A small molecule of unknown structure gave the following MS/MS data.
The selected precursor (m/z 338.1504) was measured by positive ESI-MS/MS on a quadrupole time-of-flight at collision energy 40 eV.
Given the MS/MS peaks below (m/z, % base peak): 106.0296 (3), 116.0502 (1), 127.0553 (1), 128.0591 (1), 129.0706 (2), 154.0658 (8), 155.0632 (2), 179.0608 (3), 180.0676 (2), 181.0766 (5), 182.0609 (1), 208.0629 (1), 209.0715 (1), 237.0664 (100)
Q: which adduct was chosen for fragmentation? [M+H]+
What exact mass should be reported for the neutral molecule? 337.1426
State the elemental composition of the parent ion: C19H20N3O3+
What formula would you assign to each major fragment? 237.0664 C14H9N2O2+, 181.0766 C12H9N2+, 179.0608 C12H7N2+
Note: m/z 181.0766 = C12H9N2+
Neutral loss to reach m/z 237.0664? C5H11NO
Predicted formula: C19H19N3O3
From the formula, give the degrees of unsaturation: 12
Functional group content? amide; benzene ring; morpholine; furan; pyrazole
Identify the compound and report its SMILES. CC1CN(C(=O)c2cc(-c3ccco3)nn2-c2ccccc2)CCO1
Substance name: 4-[3-(furan-2-yl)-1-phenyl-1H-pyrazole-5-carbonyl]-2-methylmorpholine
